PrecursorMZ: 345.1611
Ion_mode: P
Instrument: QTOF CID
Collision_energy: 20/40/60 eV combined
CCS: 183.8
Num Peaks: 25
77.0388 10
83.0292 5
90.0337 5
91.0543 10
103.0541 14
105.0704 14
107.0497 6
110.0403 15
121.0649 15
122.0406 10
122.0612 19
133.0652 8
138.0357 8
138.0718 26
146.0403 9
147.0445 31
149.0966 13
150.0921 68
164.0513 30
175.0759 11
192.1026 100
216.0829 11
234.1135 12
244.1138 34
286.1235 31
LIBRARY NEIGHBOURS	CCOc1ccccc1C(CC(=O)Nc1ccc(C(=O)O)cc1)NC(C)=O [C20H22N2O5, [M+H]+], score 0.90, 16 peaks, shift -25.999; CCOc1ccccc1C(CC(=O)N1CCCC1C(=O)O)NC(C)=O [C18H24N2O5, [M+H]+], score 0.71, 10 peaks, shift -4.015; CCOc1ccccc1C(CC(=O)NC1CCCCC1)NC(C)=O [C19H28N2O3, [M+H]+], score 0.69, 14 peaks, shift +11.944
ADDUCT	[M+H]+
NEUTRAL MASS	344.1536
FORMULA	C19H21FN2O3
FRAGMENTS	286.1235 C17H17FNO2+; 244.1138 C15H15FNO+; 147.0445 C9H7O2+
DIAGNOSTIC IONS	91.0543 = benzyl/tropylium
GROUPS	amide; benzene ring; aryl fluoride
SMILES	CCOc1ccccc1C(CC(=O)Nc1ccccc1F)NC(C)=O
